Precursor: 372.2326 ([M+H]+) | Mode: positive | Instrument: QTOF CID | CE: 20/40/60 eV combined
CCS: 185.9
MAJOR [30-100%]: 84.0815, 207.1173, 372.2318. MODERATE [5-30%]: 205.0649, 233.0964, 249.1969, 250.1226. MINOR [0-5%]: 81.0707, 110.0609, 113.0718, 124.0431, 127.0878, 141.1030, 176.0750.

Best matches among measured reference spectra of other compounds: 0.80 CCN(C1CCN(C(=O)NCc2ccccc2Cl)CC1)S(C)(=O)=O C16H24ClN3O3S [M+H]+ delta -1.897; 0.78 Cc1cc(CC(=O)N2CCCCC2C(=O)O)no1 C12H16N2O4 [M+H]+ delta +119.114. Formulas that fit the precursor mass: C18H31ClFN5 (+0.3 ppm), C18H33N3O3S (+2.9 ppm), C15H35Cl2N5O (+9.3 ppm), C14H35ClN5O2P (+9.8 ppm); 37 CHNOPSFCl formulas within 10 ppm. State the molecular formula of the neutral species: C18H33N3O3S. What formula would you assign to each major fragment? 249.1969 C15H25N2O+; 127.0878 C6H11N2O+; 84.0815 C5H10N+. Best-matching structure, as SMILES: O=C(NCC1(C2CCC2)CCC1)N1CCC(N(C)S(=O)(=O)CC)CC1.
